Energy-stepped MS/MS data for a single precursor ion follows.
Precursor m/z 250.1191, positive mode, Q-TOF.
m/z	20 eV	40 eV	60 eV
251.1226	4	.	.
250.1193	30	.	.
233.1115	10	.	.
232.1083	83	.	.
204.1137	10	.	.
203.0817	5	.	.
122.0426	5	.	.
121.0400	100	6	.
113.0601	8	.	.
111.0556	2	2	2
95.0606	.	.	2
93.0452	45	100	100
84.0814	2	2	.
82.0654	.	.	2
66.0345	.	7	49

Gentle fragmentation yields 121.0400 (C6H5N2O+) as the main ion, while stronger fragmentation makes 93.0452 (C5H5N2+) the main ion.
State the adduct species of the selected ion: [M+H]+
Peak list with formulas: 232.1083 C12H14N3O2+; 121.0400 C6H5N2O+; 93.0452 C5H5N2+; 66.0345 C4H4N+
Which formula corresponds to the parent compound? C12H15N3O3
What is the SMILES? Cc1cnc(C(=O)N2CCCC(C(=O)O)C2)cn1
